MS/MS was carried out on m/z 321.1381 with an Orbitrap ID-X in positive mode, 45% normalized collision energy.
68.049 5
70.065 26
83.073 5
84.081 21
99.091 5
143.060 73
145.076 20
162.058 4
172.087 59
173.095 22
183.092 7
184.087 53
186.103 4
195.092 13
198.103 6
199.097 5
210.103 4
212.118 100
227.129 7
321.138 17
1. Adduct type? [M+H]+
2. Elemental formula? C15H20N4O2S
3. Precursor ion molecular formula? C15H21N4O2S+
4. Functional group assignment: sulfonamide; benzene ring; pyrrolidine
5. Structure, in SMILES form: Cc1nc2ccccc2nc1N1CCC(N(C)S(C)(=O)=O)C1
